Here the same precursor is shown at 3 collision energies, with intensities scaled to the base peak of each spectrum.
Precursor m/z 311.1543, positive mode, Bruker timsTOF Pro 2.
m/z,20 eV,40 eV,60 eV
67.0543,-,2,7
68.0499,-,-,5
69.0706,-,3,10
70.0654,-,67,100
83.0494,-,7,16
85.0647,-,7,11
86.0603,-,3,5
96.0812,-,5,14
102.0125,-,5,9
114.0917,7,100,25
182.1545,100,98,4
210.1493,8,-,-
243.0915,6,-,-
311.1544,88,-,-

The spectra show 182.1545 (C11H20NO+) as the strongest signal at low energy, with 70.0654 (C4H8N+) taking its place at high energy.
1. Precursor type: [M+H]+
2. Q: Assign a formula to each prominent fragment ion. 182.1545 C11H20NO+; 114.0917 C6H12NO+; 96.0812 C6H10N+; 85.0647 C5H9O+; 83.0494 C5H7O+; 70.0654 C4H8N+
3. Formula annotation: C14H22N4O2S
4. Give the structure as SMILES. O=C(CN(CC1CCCO1)C1CCCC1)Nc1nncs1
5. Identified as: 2-{cyclopentyl[(oxolan-2-yl)methyl]amino}-N-(1,3,4-thiadiazol-2-yl)acetamide
